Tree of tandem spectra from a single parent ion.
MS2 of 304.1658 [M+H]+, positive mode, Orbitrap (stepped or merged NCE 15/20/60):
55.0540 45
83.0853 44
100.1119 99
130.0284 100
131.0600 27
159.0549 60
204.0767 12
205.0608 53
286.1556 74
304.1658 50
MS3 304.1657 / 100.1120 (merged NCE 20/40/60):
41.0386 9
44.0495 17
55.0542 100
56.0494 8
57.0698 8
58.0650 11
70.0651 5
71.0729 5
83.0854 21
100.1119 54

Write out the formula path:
C16H22N3O3+, minus C10H8N2O3 gives C6H14N+
formula	C16H21N3O3
smiles	CCC(C)C(CO)NC(=O)c1nn(C)c(=O)c2ccccc12
